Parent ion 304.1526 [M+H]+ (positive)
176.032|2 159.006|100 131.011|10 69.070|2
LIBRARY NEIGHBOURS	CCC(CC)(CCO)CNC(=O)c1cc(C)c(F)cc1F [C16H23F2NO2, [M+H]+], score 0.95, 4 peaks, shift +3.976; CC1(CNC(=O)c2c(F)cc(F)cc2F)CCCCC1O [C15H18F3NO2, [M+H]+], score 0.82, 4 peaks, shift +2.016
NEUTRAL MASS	303.1446
FORMULA	C15H20F3NO2
PRECURSOR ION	C15H21F3NO2+
SMILES	CC(C)CC(CCO)CNC(=O)c1cc(F)c(F)c(F)c1
NAME	3,4,5-trifluoro-N-[4-hydroxy-2-(2-methylpropyl)butyl]benzamide
INSTRUMENT	Bruker timsTOF Pro 2
COLLISION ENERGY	40 eV
CCS	170.0
